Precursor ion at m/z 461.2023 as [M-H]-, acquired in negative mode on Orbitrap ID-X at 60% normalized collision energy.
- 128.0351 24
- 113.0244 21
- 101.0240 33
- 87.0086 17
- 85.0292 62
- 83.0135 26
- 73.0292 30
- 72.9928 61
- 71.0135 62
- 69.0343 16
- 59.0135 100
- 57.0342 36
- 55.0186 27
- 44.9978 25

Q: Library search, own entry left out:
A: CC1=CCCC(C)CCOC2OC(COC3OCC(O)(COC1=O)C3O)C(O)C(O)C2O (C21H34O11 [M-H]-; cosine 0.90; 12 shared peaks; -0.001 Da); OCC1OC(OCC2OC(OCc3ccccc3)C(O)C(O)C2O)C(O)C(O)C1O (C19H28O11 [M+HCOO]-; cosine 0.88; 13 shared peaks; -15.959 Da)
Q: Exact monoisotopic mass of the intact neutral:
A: 462.2101
Q: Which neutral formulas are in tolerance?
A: C15H35N4O10P (+1.1 ppm), C21H34O11 (-1.2 ppm), C23H28F6N2O (-2.2 ppm), C24H35N2O3PS (-2.2 ppm); 96 CHNOPSFCl formulas within 5 ppm
Q: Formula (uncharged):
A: C21H34O11
Q: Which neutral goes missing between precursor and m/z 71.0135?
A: C18H30O9
Q: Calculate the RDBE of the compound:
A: 5
